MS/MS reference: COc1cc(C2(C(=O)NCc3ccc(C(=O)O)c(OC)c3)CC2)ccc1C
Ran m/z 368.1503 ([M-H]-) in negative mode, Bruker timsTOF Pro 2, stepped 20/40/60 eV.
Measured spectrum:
BEGIN PEAKS
m/z:131.051, i:0.03
m/z:131.087, i:0.14
m/z:132.043, i:0.03
m/z:146.074, i:0.13
m/z:162.054, i:0.09
m/z:162.058, i:0.04
m/z:309.138, i:0.13
m/z:324.161, i:1.00
m/z:368.152, i:0.04
END PEAKS
